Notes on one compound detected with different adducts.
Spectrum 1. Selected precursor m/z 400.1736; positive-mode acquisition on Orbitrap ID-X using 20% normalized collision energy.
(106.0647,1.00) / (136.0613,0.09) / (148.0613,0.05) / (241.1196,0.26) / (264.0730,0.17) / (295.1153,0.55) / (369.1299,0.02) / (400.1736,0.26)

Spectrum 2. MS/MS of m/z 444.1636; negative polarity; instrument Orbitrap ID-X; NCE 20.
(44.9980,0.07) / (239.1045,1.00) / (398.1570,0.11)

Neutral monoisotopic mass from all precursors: 399.1663 from 400.1736 as [M+H]+; 399.1654 from 444.1636 as [M+HCOO]-.
- What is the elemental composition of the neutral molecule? C18H21N7O4
- Which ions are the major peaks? from the [M+H]+ precursor, 295.1153 C11H15N6O4+; 264.0730 C10H10N5O4+; 241.1196 C12H13N6+; 136.0613 C5H6N5+; 106.0647 C7H8N+
- To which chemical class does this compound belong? Nucleosides, nucleotides, and analogues / Purine nucleosides
- Structure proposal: CNC(=O)C1OC(n2cnc3c(NCc4ccc(N)cc4)ncnc32)C(O)C1O
- Which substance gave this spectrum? Ab-meca
